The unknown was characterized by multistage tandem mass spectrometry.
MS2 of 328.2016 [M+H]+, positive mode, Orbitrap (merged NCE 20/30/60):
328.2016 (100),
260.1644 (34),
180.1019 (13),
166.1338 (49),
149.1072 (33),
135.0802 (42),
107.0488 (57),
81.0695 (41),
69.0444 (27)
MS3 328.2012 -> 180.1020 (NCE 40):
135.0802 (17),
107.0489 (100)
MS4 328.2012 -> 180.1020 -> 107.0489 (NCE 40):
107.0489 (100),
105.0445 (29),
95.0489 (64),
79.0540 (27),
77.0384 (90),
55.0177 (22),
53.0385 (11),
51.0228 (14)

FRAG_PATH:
C19H26N3O2+ -(C9H12N2)-> C10H14NO2+ -(C3H7NO)-> C7H7O+
formula	C19H25N3O2
smiles	CCOc1ccc(CC(=O)NC2CCC(n3cccn3)CC2)cc1
